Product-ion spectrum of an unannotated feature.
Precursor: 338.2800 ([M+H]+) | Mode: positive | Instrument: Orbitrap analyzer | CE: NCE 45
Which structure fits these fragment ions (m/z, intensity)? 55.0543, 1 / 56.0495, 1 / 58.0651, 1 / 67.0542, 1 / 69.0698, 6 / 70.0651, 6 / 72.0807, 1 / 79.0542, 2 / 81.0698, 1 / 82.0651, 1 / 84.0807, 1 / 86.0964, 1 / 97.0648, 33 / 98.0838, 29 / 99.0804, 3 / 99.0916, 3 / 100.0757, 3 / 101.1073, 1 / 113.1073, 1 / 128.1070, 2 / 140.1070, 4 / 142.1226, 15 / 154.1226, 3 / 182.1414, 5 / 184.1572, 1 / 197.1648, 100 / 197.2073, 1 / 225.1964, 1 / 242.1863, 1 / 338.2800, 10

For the [M+H]+ case the neutral comes to 338.2800 - 1.0073 = 337.2727 Da.
Only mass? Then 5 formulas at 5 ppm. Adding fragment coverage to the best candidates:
C19H35N3O2 -0.6 ppm, 100%
C14H36ClN7 +1.9 ppm, 1%
C12H35N9S -2.6 ppm, 22%
C12H32FN9O +4.0 ppm, 35%
C16H36FN3O3 -4.0 ppm, 1%
In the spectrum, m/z 225.1964 is attributed to C13H25N2O+ from C19H35N3O2, which C12H32FN9O cannot reproduce.
Since C19H35N3O2 explains more fragment intensity than any rival, it was chosen (-0.6 ppm, RDBE 4).
What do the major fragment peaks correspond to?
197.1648 C11H21N2O+, loss of C8H15NO
182.1414 C10H18N2O+, loss of C9H18NO
142.1226 C8H16NO+, loss of C11H20N2O
98.0838 C5H10N2+, loss of C14H26NO2
97.0648 C6H9O+, loss of C13H27N3O
70.0651 C4H8N+, loss of C15H28N2O2
69.0698 C5H9+, loss of C14H27N3O2
Explained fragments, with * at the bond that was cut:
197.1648 *CN1CCN(CCC2CCOC2)CC1
182.1414 *N1CCN(CCC2CCOC2)CC1
142.1226 *C(=O)NC1CCCC(C)C1
97.0648 *CCC1CCOC1
ID: C1(C)CCCC(NC(=O)CN2CCN(CCC3CCOC3)CC2)C1  FORMULA: C19H35N3O2
